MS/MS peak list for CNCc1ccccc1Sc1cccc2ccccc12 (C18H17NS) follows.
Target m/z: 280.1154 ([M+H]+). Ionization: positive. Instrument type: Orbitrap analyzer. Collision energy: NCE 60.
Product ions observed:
data = [(115.0541, 0.351), (121.0106, 0.069), (147.0263, 0.038), (171.0264, 0.120), (184.0341, 0.029), (203.0857, 0.022), (215.0856, 0.795), (216.0934, 0.363), (234.0499, 0.147), (247.0577, 1.000)]
